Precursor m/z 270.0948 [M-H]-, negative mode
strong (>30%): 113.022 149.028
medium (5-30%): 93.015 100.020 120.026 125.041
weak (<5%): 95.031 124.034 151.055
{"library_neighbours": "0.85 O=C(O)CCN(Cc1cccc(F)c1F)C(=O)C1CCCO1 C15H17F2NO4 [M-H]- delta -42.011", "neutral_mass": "271.1020", "formula": "C13H15F2NO3", "fragments": "149.028 C8H4FNO-, 113.022 C6H3F2-, 95.031 C6H4F-", "groups": "carboxylic acid, amide, benzene ring, aryl fluoride", "smiles": "CCC(=O)N(CCC(=O)O)Cc1cccc(F)c1F", "instrument": "Bruker timsTOF Pro 2", "collision_energy": "40 eV", "ccs": "162.0"}
